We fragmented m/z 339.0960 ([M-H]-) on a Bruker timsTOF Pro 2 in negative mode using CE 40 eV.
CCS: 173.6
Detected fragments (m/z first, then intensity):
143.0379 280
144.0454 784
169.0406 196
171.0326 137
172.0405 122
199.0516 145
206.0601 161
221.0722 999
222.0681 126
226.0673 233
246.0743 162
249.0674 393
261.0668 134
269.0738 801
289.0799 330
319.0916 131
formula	C16H15F3N2O3
smiles	O=C(c1c[nH]c(=O)c2ccccc12)N1CCC(C(F)(F)F)C1CO
name	4-[2-(hydroxymethyl)-3-(trifluoromethyl)pyrrolidine-1-carbonyl]-1,2-dihydroisoquinolin-1-one
